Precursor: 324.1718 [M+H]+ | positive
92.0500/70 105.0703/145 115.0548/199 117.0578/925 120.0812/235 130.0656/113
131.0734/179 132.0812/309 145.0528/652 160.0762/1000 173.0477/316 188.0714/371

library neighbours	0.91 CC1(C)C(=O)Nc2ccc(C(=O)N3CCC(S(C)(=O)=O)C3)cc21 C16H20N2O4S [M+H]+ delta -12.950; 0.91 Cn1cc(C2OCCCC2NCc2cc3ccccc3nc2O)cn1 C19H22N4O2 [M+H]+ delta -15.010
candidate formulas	C17H26NO3P (-1.6 ppm), C10H23FN7O2P (+3.2 ppm), C19H21N3O2 (+3.5 ppm), C11H25N5O4S (+5.6 ppm), C14H22ClN7 (+6.2 ppm); 27 CHNOPSFCl formulas within 10 ppm
formula	C19H21N3O2
smiles	Cc1ccc(C(C)NC(=O)c2ccc3c(c2)C(C)(C)C(=O)N3)nc1
instrument	Bruker timsTOF Pro 2
collision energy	60 eV
ccs	187.0
